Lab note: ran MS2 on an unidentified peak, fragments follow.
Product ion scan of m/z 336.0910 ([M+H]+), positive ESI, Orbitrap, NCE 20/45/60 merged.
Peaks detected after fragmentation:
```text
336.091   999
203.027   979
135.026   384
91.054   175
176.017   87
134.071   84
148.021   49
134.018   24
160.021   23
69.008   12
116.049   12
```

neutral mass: 335.0841
precursor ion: C17H14N5OS+
fragments: 203.027 C10H7N2OS+; 134.071 C7H8N3+
formula: C17H13N5OS
rdbe: 14
groups: amide; benzene ring; imidazole; thiazole
smiles: Cc1cn2nc(C(=O)Nc3nc(-c4ccccc4)cs3)ccc2n1
